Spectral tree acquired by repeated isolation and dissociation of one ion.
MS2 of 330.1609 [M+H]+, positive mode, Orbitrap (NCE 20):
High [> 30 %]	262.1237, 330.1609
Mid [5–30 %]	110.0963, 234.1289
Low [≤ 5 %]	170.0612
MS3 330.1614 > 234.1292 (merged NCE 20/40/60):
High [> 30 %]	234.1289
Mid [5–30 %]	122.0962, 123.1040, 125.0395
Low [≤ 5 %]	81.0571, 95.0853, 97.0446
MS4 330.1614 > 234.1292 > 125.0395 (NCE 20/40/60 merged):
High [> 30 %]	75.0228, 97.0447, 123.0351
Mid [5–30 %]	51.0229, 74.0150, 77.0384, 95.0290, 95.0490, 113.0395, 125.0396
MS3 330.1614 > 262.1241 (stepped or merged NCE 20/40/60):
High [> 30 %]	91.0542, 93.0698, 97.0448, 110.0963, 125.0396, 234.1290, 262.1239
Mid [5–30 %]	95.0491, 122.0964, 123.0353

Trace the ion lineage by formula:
C18H21FN3O2+ -(C4H4N2O)-> C14H17FNO+ -(C7H11N)-> C7H6FO+
C18H21FN3O2+ -(C3H4N2)-> C15H17FNO2+
formula	C18H20FN3O2
smiles	O=C(COc1ccccc1F)N1C2CCC1CC(n1cccn1)C2
